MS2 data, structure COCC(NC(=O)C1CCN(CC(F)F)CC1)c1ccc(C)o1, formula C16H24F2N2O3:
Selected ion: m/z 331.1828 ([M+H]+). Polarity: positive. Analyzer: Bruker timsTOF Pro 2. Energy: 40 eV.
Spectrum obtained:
strong (>30%): 109.0657 139.0763 176.0891 97.0657
medium (5-30%): 148.0939 79.0555 111.0812 77.0396
CCS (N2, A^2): 178.7
